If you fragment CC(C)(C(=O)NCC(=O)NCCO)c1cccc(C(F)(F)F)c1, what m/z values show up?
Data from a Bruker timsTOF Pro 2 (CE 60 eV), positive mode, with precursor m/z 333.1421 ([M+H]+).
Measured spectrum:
|m/z|norm. int.|
|:-:|:-:|
|109.046|11|
|119.028|3|
|139.036|3|
|159.042|100|
|187.072|6|
Ion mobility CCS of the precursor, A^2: 177.6
